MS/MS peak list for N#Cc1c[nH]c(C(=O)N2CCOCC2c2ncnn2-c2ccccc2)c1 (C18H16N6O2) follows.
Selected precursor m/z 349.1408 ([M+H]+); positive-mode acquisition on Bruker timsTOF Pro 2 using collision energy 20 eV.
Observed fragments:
{"m_z": [86.061, 146.072, 188.083, 231.125, 349.142],
 "height": [0.245, 0.753, 0.051, 1.000, 0.374],
 "annotation": ["C4H8NO+", "C8H8N3+", "C10H10N3O+", "C12H15N4O+", "C18H17N6O2+"]}
